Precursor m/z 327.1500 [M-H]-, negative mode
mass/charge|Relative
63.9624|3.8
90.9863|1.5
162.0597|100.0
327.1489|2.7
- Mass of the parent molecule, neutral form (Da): 328.1569
- From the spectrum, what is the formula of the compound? C14H24N4O3S
- Identify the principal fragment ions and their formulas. 162.0597 C6H12NO2S-, 63.9624 O2S-
- From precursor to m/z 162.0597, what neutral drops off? C8H11N3O
- SMILES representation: CC1CN(C(=O)Nc2cn(C)nc2C(C)C)CCS(=O)(=O)C1
- What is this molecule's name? 6-methyl-N-[1-methyl-3-(propan-2-yl)-1H-pyrazol-4-yl]-1,1-dioxo-1lambda6,4-thiazepane-4-carboxamide
- Which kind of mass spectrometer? Bruker timsTOF Pro 2
- Which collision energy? 20/40/60 eV combined
- CCS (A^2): 179.8
